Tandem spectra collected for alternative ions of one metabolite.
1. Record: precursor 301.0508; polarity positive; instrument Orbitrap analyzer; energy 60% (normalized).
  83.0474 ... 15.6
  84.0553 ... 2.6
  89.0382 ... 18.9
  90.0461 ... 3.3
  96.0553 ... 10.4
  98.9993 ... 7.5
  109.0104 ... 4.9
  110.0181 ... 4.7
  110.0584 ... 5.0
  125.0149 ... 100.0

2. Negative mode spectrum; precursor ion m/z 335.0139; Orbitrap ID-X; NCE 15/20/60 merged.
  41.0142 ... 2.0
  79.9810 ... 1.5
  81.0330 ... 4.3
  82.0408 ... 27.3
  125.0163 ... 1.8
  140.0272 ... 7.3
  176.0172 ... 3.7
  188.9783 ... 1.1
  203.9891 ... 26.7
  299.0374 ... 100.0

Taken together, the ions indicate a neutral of 300.0435 from 301.0508 as [M+H]+, 300.0445 from 335.0139 as [M+Cl]-.
Formula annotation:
C11H13ClN4O2S
Main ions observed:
from the [M+H]+ precursor, 125.0149 C7H6Cl+; 110.0584 C4H6N4+; 96.0553 C4H6N3+; 89.0382 C7H5+; 83.0474 C3H5N3+
Suggested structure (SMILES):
Cc1ccc(Cl)cc1S(=O)(=O)NCCc1ncn[nH]1
